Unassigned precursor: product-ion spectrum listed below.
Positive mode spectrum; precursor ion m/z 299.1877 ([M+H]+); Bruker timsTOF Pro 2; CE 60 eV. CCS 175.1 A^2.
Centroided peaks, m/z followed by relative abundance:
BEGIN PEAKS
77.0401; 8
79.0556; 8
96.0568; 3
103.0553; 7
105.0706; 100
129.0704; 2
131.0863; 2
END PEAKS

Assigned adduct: [M+H]+. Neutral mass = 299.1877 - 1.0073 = 298.1804 Da.
16 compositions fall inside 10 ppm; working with C17H22N4O (+3.6 ppm; RDBE 9).
Working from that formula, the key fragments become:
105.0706 C8H9+, loss of C9H14N4O
103.0553 C8H7+, loss of C9H16N4O
79.0556 C6H7+, loss of C11H16N4O
77.0401 C6H5+, loss of C11H18N4O; phenyl
Portions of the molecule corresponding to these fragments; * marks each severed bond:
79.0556 *c1cccc(*)c1
77.0401 *c1cccc(*)c1
The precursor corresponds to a C17H22N4O species with structure C(C)(NC(=O)C1(c2cccc(C)c2)CCCC1)c1nc[nH]n1.
